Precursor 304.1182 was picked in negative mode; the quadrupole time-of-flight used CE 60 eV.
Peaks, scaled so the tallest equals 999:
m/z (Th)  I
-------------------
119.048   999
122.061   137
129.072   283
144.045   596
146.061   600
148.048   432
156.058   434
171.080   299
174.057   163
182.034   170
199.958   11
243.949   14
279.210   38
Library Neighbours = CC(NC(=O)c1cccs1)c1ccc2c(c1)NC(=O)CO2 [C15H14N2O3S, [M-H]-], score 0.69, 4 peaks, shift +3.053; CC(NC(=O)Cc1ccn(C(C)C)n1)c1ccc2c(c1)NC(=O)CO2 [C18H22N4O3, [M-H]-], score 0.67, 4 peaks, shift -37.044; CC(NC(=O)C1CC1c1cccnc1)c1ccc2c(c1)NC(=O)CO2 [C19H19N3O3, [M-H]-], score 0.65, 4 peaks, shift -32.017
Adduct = [M-H]-
Neutral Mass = 305.1263
Candidate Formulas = C16H19NO5 (-2.8 ppm), C10H17F2N7S (+6.7 ppm), C9H19ClF3N5O (+8.0 ppm); 32 CHNOPSFCl formulas within 10 ppm
Formula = C16H19NO5
Smiles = O=C(CC1CCCO1)NC(C(=O)O)c1ccc2c(c1)CCO2
Name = 2-(2,3-dihydro-1-benzofuran-5-yl)-2-[2-(oxolan-2-yl)acetamido]acetic acid
